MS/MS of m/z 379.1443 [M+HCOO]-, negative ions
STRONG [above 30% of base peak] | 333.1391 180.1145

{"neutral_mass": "334.1463", "candidate_formulas": "C16H22N4O2S (-0.7 ppm), C11H25F2N2O5P (-2.4 ppm), C13H20F2N4O4 (+2.5 ppm), C10H25Cl2FN6O (+3.0 ppm), C15H26O6S (+3.3 ppm); 26 CHNOPSFCl formulas within 5 ppm", "formula": "C16H22N4O2S", "groups": "urea; thiophene; pyrazole", "smiles": "CC(NC(=O)Nc1cc(C2CCCOC2)nn1C)c1cccs1", "instrument": "Orbitrap ID-X", "collision_energy": "20% (normalized)"}
